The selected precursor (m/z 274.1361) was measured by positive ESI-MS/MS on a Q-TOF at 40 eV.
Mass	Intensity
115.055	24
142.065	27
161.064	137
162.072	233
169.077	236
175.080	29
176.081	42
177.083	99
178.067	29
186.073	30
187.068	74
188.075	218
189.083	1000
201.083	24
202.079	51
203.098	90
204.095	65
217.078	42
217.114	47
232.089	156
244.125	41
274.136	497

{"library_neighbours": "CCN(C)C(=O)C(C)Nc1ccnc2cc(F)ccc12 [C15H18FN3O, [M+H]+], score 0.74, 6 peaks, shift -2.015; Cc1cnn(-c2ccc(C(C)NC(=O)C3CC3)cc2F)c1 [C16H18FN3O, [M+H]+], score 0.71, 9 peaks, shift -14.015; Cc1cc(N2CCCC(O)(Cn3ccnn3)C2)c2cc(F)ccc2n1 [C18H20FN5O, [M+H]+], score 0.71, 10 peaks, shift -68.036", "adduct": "[M+H]+", "candidate_formulas": "C15H16FN3O (+4.0 ppm), C11H22ClF2NO2 (-6.9 ppm), C10H16F5N3 (+8.7 ppm); 15 CHNOPSFCl formulas within 10 ppm", "formula": "C15H16FN3O", "fragments": "232.089 C12H11FN3O+; 189.083 C11H10FN2+; 188.075 C11H9FN2+; 162.072 C10H9FN+; 161.064 C10H8FN+", "smiles": "c1cc(F)c2nc(C)cc(N3CC(=O)NC(C)C3)c2c1"}
